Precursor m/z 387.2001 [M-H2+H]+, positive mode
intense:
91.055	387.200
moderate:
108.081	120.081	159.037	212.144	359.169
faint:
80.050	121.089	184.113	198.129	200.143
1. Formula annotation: C21H26F2N4O
2. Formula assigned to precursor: C21H25F2N4O+
3. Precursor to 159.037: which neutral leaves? C15H20N2
4. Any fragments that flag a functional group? 91.055 = benzyl/tropylium
5. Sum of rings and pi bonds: 10
6. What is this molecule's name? N-({6-benzyl-6-azaspiro[3.4]octan-8-yl}methyl)-3-(difluoromethyl)-1-methyl-1H-pyrazole-4-carboxamide
7. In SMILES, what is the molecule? C(F)(F)c1nn(C)cc1C(=O)NCC1CN(Cc2ccccc2)CC12CCC2
8. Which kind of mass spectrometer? Bruker timsTOF Pro 2
9. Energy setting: 20/40/60 eV combined
10. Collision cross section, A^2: 184.2
